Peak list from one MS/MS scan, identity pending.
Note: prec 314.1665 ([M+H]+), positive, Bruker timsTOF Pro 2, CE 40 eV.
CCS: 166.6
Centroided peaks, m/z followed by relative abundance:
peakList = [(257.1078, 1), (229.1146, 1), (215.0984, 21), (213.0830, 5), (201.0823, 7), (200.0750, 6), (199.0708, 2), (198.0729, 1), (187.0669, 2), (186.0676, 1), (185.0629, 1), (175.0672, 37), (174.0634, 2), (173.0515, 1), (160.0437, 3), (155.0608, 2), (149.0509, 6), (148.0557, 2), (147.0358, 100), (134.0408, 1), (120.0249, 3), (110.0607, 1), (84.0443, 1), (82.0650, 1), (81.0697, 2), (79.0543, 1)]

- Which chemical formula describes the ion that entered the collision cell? C18H21FN3O+
- Annotate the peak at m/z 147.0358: C8H4FN2+
- Proposed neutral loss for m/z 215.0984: C5H9NO
- What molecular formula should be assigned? C18H20FN3O
- What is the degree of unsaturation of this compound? 10
- Structure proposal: C1CN(c2ccc(F)cc2C#N)CC2CCC(=O)N(C3CC3)C12
